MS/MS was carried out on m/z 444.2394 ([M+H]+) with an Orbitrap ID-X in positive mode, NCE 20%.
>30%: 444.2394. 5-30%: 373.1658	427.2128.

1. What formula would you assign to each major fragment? 427.2128 C26H27N4O2+, 373.1658 C22H21N4O2+
2. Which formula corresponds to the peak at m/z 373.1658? C22H21N4O2+
3. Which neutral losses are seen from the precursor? H3N (ammonia) to 427.2128
4. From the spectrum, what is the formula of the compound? C26H29N5O2
5. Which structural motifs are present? primary amine, aniline nitrogen, benzene ring, pyridine, piperidine, imidazole
6. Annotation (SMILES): CC1(COc2ccc3c(c2)ncn3-c2ccc3cccc(N4CCC(N)CC4)c3n2)COC1
7. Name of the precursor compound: Crenolanib
